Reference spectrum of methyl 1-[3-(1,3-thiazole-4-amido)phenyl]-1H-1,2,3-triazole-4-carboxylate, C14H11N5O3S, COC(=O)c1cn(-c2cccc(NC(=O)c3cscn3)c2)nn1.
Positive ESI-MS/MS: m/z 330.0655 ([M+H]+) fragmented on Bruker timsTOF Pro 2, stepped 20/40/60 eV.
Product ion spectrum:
"mass","Relative"
"83.9910","15"
"111.9857","100"
"114.0345","3"
"131.0608","2"
"142.0294","2"
"203.0276","5"
"230.0389","6"
"242.0386","19"
"252.0227","5"
"270.0337","5"
"298.0399","12"
"330.0665","10"
